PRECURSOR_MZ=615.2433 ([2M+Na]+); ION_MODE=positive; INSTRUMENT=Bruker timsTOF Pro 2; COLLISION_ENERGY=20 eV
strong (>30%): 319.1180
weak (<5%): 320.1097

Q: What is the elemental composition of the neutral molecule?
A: C16H16N4O2
Q: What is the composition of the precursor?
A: C32H32N8NaO4+
